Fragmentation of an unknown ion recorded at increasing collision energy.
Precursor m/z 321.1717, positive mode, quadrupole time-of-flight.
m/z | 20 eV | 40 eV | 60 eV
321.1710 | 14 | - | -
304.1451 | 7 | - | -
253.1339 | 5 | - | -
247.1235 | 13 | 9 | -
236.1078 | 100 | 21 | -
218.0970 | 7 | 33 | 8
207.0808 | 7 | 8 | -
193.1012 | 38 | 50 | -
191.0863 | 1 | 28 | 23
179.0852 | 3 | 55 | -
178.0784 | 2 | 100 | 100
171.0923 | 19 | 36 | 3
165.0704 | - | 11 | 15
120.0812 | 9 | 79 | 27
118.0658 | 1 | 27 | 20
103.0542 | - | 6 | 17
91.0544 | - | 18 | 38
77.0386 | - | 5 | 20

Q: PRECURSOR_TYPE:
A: [M+H]+
Q: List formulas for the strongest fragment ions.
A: 236.1078 C16H14NO+, 218.0970 C16H12N+, 120.0812 C8H10N+, 118.0658 C8H8N+, 103.0542 C8H7+, 91.0544 C7H7+, 77.0386 C6H5+
Q: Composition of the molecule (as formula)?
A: C19H20N4O
Q: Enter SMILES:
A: NCc1cccc(CNC(=O)C(c2ccccc2)n2cccn2)c1
Q: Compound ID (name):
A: N-{[3-(aminomethyl)phenyl]methyl}-2-phenyl-2-(1H-pyrazol-1-yl)acetamide
